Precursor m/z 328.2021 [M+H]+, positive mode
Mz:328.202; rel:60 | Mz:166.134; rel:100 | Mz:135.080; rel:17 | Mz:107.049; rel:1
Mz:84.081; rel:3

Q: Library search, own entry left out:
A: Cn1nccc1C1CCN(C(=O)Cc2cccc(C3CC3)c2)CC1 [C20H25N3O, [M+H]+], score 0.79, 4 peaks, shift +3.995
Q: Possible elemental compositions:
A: C10H27FN7O2P (+0.1 ppm), C19H25N3O2 (+0.4 ppm), C16H29ClF3N (+2.3 ppm), C14H28F3N3S (-2.4 ppm), C13H31Cl2N5 (-2.5 ppm); 13 CHNOPSFCl formulas within 5 ppm
Q: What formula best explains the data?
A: C19H25N3O2
Q: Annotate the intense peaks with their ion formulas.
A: 166.134 C9H16N3+, 135.080 C9H11O+
Q: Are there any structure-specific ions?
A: 84.081 = tetrahydropyridinium (piperidine type)
Q: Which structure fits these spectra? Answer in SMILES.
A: CCOc1ccc(CC(=O)N2CCC(c3ccnn3C)CC2)cc1
Q: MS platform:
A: Orbitrap ID-X
Q: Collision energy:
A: NCE 20%
